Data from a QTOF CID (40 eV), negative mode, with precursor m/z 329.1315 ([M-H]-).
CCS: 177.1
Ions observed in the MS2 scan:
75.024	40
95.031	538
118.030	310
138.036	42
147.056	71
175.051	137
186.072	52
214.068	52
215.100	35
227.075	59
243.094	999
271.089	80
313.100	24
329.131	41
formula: C18H19FN2O3
smiles: CC(C)(O)C(=O)NCc1cccc(NC(=O)c2cccc(F)c2)c1
